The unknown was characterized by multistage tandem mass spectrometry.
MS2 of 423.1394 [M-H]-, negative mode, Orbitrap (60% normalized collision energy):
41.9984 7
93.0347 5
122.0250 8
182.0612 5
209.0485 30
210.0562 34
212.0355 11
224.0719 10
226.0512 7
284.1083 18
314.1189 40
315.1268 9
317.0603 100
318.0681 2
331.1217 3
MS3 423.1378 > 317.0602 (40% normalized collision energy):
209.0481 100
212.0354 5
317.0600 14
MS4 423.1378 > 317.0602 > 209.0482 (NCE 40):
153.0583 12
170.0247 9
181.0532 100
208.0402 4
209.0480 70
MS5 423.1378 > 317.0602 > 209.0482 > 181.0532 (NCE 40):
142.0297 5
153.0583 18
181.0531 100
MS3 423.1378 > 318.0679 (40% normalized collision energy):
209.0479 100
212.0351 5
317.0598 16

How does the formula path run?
C23H23N2O4S- -(C8H10)-> C15H13N2O4S- -(C2H6NO2S)-> C13H7NO2- -(CO)-> C12H7NO-
C23H23N2O4S- -(C8H9)-> C15H14N2O4S-
Question: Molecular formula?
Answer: C23H24N2O4S
Question: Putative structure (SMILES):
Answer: CN(C)S(=O)(=O)c1ccc(NC(=O)c2ccc(OCCc3ccccc3)cc2)cc1
